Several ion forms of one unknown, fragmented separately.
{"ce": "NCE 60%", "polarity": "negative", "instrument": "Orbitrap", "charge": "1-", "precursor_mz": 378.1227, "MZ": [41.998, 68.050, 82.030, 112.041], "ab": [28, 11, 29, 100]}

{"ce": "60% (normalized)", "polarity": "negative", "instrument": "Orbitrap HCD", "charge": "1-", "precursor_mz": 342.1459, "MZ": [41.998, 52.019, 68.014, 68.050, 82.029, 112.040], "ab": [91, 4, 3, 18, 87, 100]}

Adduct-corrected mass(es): 343.1533 from 378.1227 as [M+Cl]-; 343.1532 from 342.1459 as [M-H]-.
Question: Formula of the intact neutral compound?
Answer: C18H21N3O4
Question: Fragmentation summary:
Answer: from the [M+Cl]- precursor, 41.998 CNO-
Question: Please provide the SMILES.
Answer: O=C(NCc1cn(CCO)c(=O)[nH]c1=O)c1ccc2c(c1)CCCC2
